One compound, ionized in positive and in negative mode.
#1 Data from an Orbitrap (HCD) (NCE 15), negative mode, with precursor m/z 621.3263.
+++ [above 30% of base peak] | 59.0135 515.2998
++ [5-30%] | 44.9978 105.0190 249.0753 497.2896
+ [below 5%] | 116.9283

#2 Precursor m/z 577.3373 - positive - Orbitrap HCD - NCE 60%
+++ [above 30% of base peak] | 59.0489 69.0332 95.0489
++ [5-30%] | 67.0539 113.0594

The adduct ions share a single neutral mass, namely 576.3281 from 621.3263 as [M+HCOO]-, 576.3300 from 577.3373 as [M+H]+.
FORMULA: C32H48O9
FRAGMENTS: from the [M+HCOO]- precursor, 515.2998 C30H43O7-, 497.2896 C30H41O6-, 249.0753 C13H13O5-, 59.0135 C2H3O2-, 44.9978 CHO2-
SMILES: COC1CC(OC2CCC3(C)C(CCC4C3CCC3(C)C(C5=CC(=O)OC5)C(OC(C)=O)CC43O)C2)OC(C)C1O
MAIN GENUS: Nerium
